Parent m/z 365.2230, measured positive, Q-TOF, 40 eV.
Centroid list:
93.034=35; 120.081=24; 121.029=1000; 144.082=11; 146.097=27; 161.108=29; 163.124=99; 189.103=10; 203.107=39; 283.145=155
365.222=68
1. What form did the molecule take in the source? [M+H]+
2. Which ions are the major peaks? 283.145 C17H19N2O2+; 203.107 C13H15O2+; 163.124 C10H15N2+; 121.029 C7H5O2+; 93.034 C6H5O+
3. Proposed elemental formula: C23H28N2O2
4. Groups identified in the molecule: amide, benzene ring, pyridine, piperidine
5. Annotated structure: O=C(c1ccc(OC2CCCCC2)cc1)N1CCC(c2ccncc2)CC1
